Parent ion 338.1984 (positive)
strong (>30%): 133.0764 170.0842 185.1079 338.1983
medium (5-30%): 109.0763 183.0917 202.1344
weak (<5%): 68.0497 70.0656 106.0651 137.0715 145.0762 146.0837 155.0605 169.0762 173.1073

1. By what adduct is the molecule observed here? [M+H]+
2. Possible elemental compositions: C19H23N5O (+2.6 ppm), C11H24F5N5O (+3.0 ppm), C13H25F2N5O3 (-4.2 ppm), C16H33ClNO2P (-7.8 ppm); 22 CHNOPSFCl formulas within 10 ppm
3. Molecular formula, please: C19H23N5O
4. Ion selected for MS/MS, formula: C19H24N5O+
5. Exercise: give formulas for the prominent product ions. 202.1344 C12H16N3+; 185.1079 C12H13N2+; 183.0917 C12H11N2+; 170.0842 C11H10N2+; 169.0762 C11H9N2+; 133.0764 C8H9N2+; 109.0763 C6H9N2+; 70.0656 C4H8N+
6. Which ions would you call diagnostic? 70.0656 = pyrrolinium (proline/pyrrolidine immonium)
7. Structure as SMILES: n1c(C2CCCN2C(=O)Cc2c(C)n[nH]c2C)[nH]c2ccc(C)cc12
8. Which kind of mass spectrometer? Bruker timsTOF Pro 2
9. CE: stepped 20/40/60 eV
10. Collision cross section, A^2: 183.9
